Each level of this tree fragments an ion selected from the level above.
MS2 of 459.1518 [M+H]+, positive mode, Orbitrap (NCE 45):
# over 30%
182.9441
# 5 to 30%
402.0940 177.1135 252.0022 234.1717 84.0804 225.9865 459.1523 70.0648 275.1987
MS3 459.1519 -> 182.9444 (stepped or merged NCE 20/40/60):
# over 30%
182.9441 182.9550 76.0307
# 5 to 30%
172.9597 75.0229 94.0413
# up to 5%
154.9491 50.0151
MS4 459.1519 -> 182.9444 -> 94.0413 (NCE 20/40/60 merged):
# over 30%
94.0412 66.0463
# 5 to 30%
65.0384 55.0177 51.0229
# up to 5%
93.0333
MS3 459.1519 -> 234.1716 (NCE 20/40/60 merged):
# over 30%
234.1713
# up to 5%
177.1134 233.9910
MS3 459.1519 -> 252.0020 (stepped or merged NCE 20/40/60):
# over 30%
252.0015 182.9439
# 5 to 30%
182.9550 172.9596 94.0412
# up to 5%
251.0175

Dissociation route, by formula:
C21H28BrN6O+ -(C14H24N6)-> C7H4BrO+
C21H28BrN6O+ -(C9H8BrNO)-> C12H20N5+
C21H28BrN6O+ -(C10H17N5)-> C11H11BrNO+
Q: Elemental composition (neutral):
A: C21H27BrN6O
Q: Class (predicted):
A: Organoheterocyclic compounds > Diazinanes > Piperazines
Q: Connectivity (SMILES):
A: Cc1cc(N2CCN(C)CC2)nc(N2CCN(C(=O)c3ccc(Br)cc3)CC2)n1
